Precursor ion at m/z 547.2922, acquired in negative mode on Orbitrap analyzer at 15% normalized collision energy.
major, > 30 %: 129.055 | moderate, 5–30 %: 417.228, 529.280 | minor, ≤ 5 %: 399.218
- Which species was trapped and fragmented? [M-H]-
- Possible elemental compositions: C25H47F3O7S (0.0 ppm), C30H44O9 (+1.7 ppm), C17H45N10O6PS (+2.4 ppm), C24H51ClFN2O4PS (+2.7 ppm), C23H41FN6O8 (+4.5 ppm); 133 CHNOPSFCl formulas within 5 ppm
- Provide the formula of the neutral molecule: C30H44O9
- Which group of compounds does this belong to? Lipids and lipid-like molecules > Prenol lipids
- Please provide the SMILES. CC(CC(=O)CC(C)(O)C1CC(=O)C2(C)C3=C(C(=O)C(O)C12C)C1(C)CCC(O)C(C)(C)C1CC3O)C(=O)O
- Known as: 20-Hydroxylganoderic acid G
